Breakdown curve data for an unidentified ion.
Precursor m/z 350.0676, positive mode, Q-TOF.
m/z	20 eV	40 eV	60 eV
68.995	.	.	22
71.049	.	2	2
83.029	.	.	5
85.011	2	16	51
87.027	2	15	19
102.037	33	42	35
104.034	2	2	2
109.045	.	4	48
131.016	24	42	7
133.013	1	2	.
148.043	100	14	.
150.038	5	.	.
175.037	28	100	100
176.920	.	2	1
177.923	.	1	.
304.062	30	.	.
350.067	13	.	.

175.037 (C8H6F3O+) becomes the base peak at high energy, while 148.043 (C5H10NO2S+) holds that role at low energy.
Adduct: [M+H]+
Fragments: 304.062 C13H13F3NO2S+; 175.037 C8H6F3O+; 148.043 C5H10NO2S+; 131.016 C5H7O2S+; 102.037 C4H8NS+; 87.027 C4H7S+; 85.011 C4H5S+; 68.995 CF3+
Formula: C14H14F3NO4S
Smiles: O=C(Cc1ccc(OC(F)(F)F)cc1)NC1(C(=O)O)CCSC1
